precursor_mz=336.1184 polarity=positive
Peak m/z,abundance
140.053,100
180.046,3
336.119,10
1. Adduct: [M+H]+
2. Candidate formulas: C16H18FN3O2S (+2.2 ppm), C13H16F3N3O4 (+5.5 ppm), C10H21Cl2F2N5O (+6.0 ppm), C10H19Cl2N9 (-8.7 ppm), C10H23ClFN3O4S (+8.8 ppm); 69 CHNOPSFCl formulas within 10 ppm
3. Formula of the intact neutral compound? C16H18FN3O2S
4. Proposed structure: Cc1cnc(C(C)(C)NC(=O)CNC(=O)c2cccc(F)c2)s1
5. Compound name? 2-[(3-fluorophenyl)formamido]-N-[2-(5-methyl-1,3-thiazol-2-yl)propan-2-yl]acetamide
6. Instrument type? Bruker timsTOF Pro 2
7. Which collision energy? 20 eV
8. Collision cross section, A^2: 175.3
